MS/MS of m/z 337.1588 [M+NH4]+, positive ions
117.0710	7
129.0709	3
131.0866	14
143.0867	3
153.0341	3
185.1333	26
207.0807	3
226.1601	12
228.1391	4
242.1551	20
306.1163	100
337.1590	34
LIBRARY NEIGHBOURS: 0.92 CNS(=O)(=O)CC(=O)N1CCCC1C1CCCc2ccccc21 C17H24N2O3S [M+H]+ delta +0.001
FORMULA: C12H16F3N5O2
NAME: (3S,4S)-N-[1-(carbamoylmethyl)-1H-pyrazol-3-yl]-1-methyl-4-(trifluoromethyl)pyrrolidine-3-carboxamide
SMILES: CN1CC(C(=O)Nc2ccn(CC(N)=O)n2)C(C(F)(F)F)C1
INSTRUMENT: Bruker timsTOF Pro 2
COLLISION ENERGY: 20 eV
CCS: 172.8
